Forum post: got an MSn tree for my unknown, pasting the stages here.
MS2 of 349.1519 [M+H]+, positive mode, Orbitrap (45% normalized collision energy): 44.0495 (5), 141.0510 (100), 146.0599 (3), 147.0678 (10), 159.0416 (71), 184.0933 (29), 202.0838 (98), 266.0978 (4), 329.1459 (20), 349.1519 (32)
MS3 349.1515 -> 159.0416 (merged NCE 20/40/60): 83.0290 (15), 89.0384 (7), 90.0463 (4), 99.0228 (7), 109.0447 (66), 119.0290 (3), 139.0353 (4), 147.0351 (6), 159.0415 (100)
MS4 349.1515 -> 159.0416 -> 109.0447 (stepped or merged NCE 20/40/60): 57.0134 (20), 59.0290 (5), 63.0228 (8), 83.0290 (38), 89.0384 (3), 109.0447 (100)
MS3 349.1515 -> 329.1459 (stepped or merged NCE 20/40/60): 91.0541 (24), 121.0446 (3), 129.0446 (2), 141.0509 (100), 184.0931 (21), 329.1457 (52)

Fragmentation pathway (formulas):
C19H20F3N2O+ -(C11H14N2O)-> C8H6F3+ -(CF2)-> C7H6F+
C19H20F3N2O+ -(FH)-> C19H19F2N2O+
Formula	C19H19F3N2O
Smiles	O=c1cccc2n1CC1CC2CN(Cc2cccc(C(F)(F)F)c2)C1
